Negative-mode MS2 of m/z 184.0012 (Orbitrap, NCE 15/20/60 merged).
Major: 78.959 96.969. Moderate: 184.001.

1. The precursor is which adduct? [M-H]-
2. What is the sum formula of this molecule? C3H8NO6P
3. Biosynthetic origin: Amino acids and Peptides; Small peptides
4. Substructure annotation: carboxylic acid; primary amine; phosphate
5. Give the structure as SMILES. NC(COP(=O)(O)O)C(=O)O
6. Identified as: dl-O-Phosphoserine
